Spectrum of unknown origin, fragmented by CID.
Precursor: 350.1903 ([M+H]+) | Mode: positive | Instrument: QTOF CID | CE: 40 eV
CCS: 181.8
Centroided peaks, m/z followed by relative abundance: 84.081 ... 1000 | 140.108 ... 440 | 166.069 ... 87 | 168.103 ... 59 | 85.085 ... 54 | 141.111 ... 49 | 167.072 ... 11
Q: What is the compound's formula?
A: C18H27N3O2S
Q: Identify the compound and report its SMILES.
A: O=C(NC(C)c1nc2c(s1)CCCC2)C1CCCCN1C(=O)CC
Q: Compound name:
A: 1-propanoyl-N-[1-(4,5,6,7-tetrahydro-1,3-benzothiazol-2-yl)ethyl]piperidine-2-carboxamide
